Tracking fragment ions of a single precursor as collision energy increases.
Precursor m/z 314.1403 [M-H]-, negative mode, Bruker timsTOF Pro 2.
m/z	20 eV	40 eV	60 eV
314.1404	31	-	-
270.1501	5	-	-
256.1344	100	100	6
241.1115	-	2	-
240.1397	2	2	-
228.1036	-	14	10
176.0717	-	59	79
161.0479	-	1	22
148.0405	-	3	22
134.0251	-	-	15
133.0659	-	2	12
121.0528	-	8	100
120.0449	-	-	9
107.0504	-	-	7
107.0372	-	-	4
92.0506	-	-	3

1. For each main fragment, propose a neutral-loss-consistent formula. 256.1344 C16H18NO2-; 228.1036 C14H14NO2-; 176.0717 C10H10NO2-; 161.0479 C9H7NO2-; 148.0405 C8H6NO2-; 134.0251 C7H4NO2-; 133.0659 C9H9O-
2. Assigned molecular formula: C18H21NO4
3. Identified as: rac-2-{4-[(1R,2R,4R)-bicyclo[2.2.2]oct-5-ene-2-amido]-3-methylphenoxy}acetic acid
4. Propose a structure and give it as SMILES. Cc1cc(OCC(=O)O)ccc1NC(=O)C1CC2C=CC1CC2
